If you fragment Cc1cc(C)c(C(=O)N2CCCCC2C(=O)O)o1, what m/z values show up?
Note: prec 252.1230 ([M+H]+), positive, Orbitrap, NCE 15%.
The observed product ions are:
84.0806 <36> "C5H10N+"
123.0439 <100> "C7H7O2+"
206.1176 <32> "C12H16NO2+"
234.1126 <5> "C13H16NO3+"
252.1231 <29> "C13H18NO4+"
